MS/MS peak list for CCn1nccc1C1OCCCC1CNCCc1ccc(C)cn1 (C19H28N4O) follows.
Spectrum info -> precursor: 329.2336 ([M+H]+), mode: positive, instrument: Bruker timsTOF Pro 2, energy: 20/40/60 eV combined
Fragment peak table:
abundant (over 30%): m/z 329.234 [C19H29N4O+] / 149.108 [C9H13N2+] / 120.081 [C8H10N+] / 108.081 [C7H10N+]
less abundant (5 to 30%): m/z 222.161 [C12H20N3O+] / 193.134 [C11H17N2O+] / 181.134 [C10H17N2O+] / 179.118 [C10H15N2O+] / 151.087 [C8H11N2O+] / 138.103 [C7H12N3+] / 109.077 [C6H9N2+] / 92.050 [C6H6N+] / 81.045 [C4H5N2+]
low abundance (up to 5%): m/z 123.056 [C6H7N2O+] / 95.025 [C4H3N2O+]
Collision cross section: 180.5
